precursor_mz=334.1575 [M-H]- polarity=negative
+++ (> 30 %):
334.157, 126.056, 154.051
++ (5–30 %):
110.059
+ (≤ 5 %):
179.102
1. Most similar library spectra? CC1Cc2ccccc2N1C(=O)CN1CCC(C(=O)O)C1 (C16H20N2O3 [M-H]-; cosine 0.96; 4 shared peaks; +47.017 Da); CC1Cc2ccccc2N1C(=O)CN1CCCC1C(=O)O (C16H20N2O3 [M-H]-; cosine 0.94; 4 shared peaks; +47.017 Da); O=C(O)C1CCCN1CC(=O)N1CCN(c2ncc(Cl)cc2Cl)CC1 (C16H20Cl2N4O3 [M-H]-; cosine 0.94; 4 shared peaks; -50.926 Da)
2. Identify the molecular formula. C17H22FN3O3
3. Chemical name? 1-{2-[4-(4-fluorophenyl)piperazin-1-yl]-2-oxoethyl}pyrrolidine-2-carboxylic acid
4. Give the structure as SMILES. O=C(O)C1CCCN1CC(=O)N1CCN(c2ccc(F)cc2)CC1
5. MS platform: Bruker timsTOF Pro 2
6. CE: stepped 20/40/60 eV
7. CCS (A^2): 191.7
